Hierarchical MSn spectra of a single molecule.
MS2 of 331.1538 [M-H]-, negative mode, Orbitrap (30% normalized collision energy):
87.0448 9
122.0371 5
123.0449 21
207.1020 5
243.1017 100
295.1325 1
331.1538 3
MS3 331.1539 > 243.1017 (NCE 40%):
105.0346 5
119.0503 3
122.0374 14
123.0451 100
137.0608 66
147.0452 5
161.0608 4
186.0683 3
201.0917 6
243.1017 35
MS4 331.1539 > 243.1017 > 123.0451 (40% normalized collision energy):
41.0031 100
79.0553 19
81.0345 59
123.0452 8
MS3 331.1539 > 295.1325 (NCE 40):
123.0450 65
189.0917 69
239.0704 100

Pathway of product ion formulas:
C19H23O5- -(C4H8O2)-> C15H15O3- -(C8H8O)-> C7H7O2-
C19H23O5- -(H4O2)-> C19H19O3-
Q: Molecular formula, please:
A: C19H24O5
Q: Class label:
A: Diphenylethers
Q: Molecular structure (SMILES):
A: Cc1cc(O)cc(Oc2cc(C)c(CC(O)C(C)(C)O)c(O)c2)c1
Q: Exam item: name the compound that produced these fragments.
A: 1-[2-hydroxy-4-(3-hydroxy-5-methylphenoxy)-6-methylphenyl]-3-methylbutane-2,3-diol
